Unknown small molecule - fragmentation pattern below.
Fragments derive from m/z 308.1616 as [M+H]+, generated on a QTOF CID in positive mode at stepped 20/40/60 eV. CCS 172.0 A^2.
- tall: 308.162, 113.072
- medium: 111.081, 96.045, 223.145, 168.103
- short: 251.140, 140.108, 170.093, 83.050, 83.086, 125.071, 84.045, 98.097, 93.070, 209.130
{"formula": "C15H21N3O4", "smiles": "CC(C)C1(C)CC(=O)N(Cc2cc(=O)n(C)c(=O)n2C)C1=O"}
